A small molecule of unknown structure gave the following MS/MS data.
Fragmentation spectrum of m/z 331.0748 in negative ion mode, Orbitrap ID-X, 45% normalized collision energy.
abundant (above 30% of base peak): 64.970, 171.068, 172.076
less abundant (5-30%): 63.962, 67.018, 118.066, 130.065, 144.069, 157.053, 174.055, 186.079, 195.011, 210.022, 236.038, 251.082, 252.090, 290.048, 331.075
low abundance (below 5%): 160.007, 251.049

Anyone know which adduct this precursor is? [M-H]-
Molecular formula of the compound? C16H16N2O4S
Structure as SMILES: c1(S(=O)(=O)NCc2ccco2)ccc(-c2c(C)noc2C)cc1
Name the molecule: 4-(3,5-DIMETHYL-1,2-OXAZOL-4-YL)-N-[(FURAN-2-YL)METHYL]BENZENE-1-SULFONAMIDE
